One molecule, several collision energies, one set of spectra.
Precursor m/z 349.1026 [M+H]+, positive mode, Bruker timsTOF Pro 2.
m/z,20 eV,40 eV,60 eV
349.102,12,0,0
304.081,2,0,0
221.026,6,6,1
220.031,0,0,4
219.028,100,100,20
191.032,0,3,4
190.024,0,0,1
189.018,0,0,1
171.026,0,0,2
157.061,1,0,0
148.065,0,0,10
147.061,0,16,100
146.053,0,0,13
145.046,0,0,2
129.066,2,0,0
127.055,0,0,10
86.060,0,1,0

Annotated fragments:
219.028 C12H8FOS+
What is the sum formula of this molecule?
C17H17FN2O3S
Structure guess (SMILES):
Cc1cc(C(=O)N2CCOC(C(N)=O)C2)sc1-c1ccc(F)cc1
